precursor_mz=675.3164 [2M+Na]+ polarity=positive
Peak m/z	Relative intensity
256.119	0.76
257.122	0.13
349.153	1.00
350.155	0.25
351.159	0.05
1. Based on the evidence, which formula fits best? C19H22N2O3
2. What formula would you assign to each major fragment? 349.153 C19H22N2NaO3+
3. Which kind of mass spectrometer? Bruker timsTOF Pro 2
4. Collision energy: 60 eV
5. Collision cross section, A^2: 260.0
